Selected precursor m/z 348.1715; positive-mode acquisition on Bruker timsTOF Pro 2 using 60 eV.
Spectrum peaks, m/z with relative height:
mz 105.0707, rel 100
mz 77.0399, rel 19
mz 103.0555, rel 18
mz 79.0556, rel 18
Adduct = [M+H]+
Neutral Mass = 347.1634
Precursor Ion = C21H22N3O2+
Fragments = 105.0707 C8H9+; 103.0555 C8H7+; 79.0556 C6H7+; 77.0399 C6H5+
Diagnostic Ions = 77.0399 = phenyl
Formula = C21H21N3O2
Rdbe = 13
Groups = lactam; benzene ring
Smiles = Cc1ccc(CN2CC(c3nc(-c4ccc(C)cc4)no3)CC2=O)cc1
